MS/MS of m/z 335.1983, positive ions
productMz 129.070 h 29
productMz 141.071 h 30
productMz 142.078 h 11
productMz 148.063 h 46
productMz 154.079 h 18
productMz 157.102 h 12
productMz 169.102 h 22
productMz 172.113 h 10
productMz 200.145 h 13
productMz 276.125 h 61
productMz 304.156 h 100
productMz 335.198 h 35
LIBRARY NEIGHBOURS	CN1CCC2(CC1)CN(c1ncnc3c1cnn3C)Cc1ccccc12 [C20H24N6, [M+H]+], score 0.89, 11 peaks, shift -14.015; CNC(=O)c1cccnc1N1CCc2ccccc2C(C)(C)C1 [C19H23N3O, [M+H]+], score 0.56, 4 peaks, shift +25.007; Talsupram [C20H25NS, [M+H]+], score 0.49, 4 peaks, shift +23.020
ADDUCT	[M+H]+
CANDIDATE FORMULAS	C19H22N6 (+1.3 ppm), C18H32ClFS (+3.9 ppm), C16H28F2N2OS (+5.9 ppm), C14H28FN4O2P (-7.1 ppm); 30 CHNOPSFCl formulas within 10 ppm
FORMULA	C19H22N6
FRAGMENTS	304.156 C18H18N5+, 276.125 C16H14N5+, 200.145 C14H18N+, 169.102 C13H13+, 154.079 C12H10+, 148.063 C6H6N5+, 141.071 C11H9+, 129.070 C10H9+
SMILES	CN1CCC2(CC1)CN(c1ncnc3[nH]ncc13)Cc1ccccc12
INSTRUMENT	Bruker timsTOF Pro 2
COLLISION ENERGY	40 eV
CCS	183.0
